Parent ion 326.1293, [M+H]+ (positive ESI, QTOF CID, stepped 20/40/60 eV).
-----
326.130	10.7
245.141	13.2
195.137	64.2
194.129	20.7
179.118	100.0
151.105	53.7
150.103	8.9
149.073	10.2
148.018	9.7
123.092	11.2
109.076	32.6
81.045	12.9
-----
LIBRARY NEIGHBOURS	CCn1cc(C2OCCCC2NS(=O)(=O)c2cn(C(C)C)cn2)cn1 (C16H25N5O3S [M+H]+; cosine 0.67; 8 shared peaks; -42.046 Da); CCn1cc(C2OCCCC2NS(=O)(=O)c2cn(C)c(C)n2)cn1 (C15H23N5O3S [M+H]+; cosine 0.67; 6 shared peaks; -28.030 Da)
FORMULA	C13H19N5O3S
FRAGMENTS	194.129 C10H16N3O+, 179.118 C10H15N2O+, 123.092 C7H11N2+, 109.076 C6H9N2+, 81.045 C4H5N2+
SMILES	CCn1cc(C2OCCCC2NS(=O)(=O)c2ncc[nH]2)cn1
